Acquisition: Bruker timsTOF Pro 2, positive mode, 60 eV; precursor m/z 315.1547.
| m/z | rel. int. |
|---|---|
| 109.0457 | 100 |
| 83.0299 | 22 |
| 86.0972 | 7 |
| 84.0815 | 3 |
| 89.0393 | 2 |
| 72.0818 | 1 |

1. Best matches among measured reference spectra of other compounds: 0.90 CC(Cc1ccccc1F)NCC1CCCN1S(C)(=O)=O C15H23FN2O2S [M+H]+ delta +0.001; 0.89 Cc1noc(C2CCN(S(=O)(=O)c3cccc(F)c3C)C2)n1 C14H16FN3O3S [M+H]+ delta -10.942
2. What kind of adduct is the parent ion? [M+H]+
3. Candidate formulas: C8H23FN8S2 (+1.0 ppm), C14H22N2O6 (-1.2 ppm), C15H23FN2O2S (+3.2 ppm), C12H27O7P (-6.4 ppm), C16H24FO3P (+8.6 ppm); 38 CHNOPSFCl formulas within 10 ppm
4. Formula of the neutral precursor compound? C15H23FN2O2S
5. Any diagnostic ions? 109.0457 = fluorobenzyl
6. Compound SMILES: CCN1CCCN(S(=O)(=O)Cc2cccc(F)c2)C(C)C1
